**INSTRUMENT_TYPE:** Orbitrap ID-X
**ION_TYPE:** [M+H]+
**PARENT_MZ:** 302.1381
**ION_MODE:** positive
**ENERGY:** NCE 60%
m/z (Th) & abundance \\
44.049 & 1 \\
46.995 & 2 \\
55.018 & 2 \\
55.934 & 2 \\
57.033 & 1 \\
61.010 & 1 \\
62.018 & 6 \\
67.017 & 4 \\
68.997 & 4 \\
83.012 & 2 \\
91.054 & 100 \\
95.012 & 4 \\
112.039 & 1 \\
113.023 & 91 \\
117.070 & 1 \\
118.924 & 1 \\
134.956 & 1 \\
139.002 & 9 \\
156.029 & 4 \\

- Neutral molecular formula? C17H19NO4
- Which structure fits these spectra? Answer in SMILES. CCOc1coc(C(=O)NCCCc2ccccc2)cc1=O
